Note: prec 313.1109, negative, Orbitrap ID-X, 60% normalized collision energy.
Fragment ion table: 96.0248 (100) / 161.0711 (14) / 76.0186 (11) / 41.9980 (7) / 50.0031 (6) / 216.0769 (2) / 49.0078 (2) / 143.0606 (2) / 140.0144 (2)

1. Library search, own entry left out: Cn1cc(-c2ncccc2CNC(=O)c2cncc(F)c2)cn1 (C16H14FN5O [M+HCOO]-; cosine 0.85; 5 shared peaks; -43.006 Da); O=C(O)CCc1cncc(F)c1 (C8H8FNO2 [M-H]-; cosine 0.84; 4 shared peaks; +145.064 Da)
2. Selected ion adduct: [M-H]-
3. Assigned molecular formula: C16H15FN4O2
4. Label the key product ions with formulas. 96.0248 C5H3FN-, 76.0186 C5H2N-, 50.0031 C3N-, 41.9980 CNO-
5. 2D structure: O=C(NCc1cncc(N2CCCC2=O)c1)c1cncc(F)c1
